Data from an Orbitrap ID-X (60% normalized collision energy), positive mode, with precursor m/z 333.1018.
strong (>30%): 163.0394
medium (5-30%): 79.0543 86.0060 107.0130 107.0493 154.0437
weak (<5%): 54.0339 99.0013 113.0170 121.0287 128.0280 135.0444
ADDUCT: [M+H]+
FORMULA: C15H16N4O3S
SMILES: C1C(NC(=O)c2cccc3c2OCCO3)CN1c1nnc(C)s1
